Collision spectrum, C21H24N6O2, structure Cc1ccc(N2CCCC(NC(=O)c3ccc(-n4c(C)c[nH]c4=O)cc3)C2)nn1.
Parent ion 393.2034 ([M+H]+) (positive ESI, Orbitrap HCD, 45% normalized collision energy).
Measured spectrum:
**large [over 30%]** 176.1183 [C10H14N3+], 201.0658 [C11H9N2O2+]
**medium [5 to 30%]** 122.0711 [C6H8N3+], 173.0711 [C10H9N2O+]
**small [up to 5%]** 148.0868 [C8H10N3+], 194.1288, 284.1400 [C16H18N3O2+]
